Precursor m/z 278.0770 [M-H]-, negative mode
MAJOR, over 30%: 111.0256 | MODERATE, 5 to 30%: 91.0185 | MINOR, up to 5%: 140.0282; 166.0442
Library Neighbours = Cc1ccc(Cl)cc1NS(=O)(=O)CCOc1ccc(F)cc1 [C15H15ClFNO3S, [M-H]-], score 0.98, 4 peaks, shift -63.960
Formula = C13H14FN3OS
Precursor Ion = C13H13FN3OS-
Fragments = 111.0256 C6H4FO-, 91.0185 C6H3O-
Name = 3-cyclopropyl-5-{[2-(2-fluorophenoxy)ethyl]sulfanyl}-4H-1,2,4-triazole
Smiles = O(CCSc1nnc(C2CC2)[nH]1)c1ccccc1F
Instrument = Bruker timsTOF Pro 2
Collision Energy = stepped 20/40/60 eV
Ccs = 164.1
